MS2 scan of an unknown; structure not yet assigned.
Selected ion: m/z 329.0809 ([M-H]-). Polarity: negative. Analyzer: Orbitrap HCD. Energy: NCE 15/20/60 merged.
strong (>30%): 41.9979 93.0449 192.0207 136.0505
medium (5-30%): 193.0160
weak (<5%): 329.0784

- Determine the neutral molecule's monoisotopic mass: 330.0884
- Formula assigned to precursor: C16H14ClN4O2-
- Label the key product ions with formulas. 41.9979 CNO-
- Which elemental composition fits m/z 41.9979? CNO-
- Fragment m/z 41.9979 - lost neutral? C15H14ClN3O
- What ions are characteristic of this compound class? 41.9979 = cyanate
- Composition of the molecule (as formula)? C16H15ClN4O2
- What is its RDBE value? 11
- Groups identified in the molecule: lactam, urea, benzene ring, pyridine, aryl chloride
- Compound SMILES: O=C(Nc1cccnc1)NC1CC(=O)N(c2ccc(Cl)cc2)C1
